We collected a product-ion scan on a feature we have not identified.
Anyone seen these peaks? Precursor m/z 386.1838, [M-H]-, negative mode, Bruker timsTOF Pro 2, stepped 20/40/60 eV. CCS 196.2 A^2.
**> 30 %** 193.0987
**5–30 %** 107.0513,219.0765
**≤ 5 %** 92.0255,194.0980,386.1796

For [M-H]- the neutral molecule weighs 386.1838 + 1.0073 = 387.1911.
69 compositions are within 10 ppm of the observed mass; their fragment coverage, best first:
C19H25N5O4 +1.1 ppm, 100%
C13H26N9O3P +3.8 ppm, 100%
C17H22FN9O -5.3 ppm, 100%
Coverage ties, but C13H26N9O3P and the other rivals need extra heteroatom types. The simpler C19H25N5O4 is right (+1.1 ppm; RDBE 10).
Annotated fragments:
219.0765 C11H11N2O3-, loss of C8H13N3O
193.0987 C10H13N2O2-, loss of C9H11N3O2
107.0513 C7H7O-, loss of C12H17N5O3
Fragment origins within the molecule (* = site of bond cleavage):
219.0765 *C(=O)NCCNC(=O)c1cccc(OC)c1
193.0987 *NCCNC(=O)c1cccc(OC)c1
107.0513 *c1cccc(OC)c1
Name: 3-methoxy-N-{2-[({1-[(oxolan-2-yl)methyl]-1H-pyrazol-4-yl}carbamoyl)amino]ethyl}benzamide; Formula: C19H25N5O4; SMILES: COc1cccc(C(=O)NCCNC(=O)Nc2cnn(CC3CCCO3)c2)c1
